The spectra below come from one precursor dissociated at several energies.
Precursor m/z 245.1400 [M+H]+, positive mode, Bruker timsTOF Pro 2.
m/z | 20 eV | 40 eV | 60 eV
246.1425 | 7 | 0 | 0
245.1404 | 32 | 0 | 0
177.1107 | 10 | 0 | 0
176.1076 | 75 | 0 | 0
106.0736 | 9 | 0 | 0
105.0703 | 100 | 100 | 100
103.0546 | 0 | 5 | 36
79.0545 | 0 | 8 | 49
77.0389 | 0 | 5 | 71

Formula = C13H16N4O
Smiles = Cc1ccc(CNC(=O)CCn2cncn2)cc1
Name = N-[(4-methylphenyl)methyl]-3-(1H-1,2,4-triazol-1-yl)propanamide
